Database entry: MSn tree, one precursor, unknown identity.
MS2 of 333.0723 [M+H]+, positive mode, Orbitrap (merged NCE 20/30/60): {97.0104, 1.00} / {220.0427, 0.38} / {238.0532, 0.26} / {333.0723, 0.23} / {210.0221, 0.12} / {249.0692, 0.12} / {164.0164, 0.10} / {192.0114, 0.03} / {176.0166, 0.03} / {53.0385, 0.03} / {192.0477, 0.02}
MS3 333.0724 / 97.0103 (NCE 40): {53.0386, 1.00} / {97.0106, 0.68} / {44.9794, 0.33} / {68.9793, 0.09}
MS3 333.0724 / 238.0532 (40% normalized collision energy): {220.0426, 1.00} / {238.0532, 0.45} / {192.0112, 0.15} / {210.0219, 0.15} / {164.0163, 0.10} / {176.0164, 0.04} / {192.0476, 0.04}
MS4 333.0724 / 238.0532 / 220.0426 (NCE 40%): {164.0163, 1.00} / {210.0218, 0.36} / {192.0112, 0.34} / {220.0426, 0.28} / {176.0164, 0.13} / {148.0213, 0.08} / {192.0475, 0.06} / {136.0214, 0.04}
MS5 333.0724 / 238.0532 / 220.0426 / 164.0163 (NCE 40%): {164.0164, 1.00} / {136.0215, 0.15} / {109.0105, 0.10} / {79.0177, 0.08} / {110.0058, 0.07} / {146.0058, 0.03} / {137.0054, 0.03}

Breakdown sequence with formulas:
C16H17N2O2S2+, minus C11H12N2O2S gives C5H5S+
Formula	C16H16N2O2S2
Name	5-ETHYL-2-METHYL-4-OXO-N-[(THIOPHEN-2-YL)METHYL]-4H,5H-THIENO[3,2-C]PYRIDINE-3-CARBOXAMIDE
Smiles	CCn1ccc2sc(C)c(C(=O)NCc3cccs3)c2c1=O
